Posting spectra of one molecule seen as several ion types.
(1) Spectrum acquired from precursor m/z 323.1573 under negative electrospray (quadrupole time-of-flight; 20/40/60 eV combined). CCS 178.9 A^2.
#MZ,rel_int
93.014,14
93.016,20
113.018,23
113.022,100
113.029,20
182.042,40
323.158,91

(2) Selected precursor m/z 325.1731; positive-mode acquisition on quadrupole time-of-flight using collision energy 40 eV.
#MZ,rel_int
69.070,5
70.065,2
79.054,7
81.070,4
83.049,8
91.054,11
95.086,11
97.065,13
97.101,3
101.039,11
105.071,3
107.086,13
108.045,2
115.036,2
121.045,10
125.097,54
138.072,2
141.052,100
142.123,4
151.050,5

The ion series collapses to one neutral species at 324.1646 from 323.1573 as [M-H]-, 324.1658 from 325.1731 as [M+H]+.
Proposed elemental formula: C17H22F2N2O2
Major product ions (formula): from the [M+H]+ precursor, 141.052 C8H7F2+; 125.097 C8H13O+; 107.086 C8H11+; 97.065 C6H9O+; 95.086 C7H11+
Tentative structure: CC(NC(=O)NC1C2CCOC2C1(C)C)c1ccc(F)c(F)c1
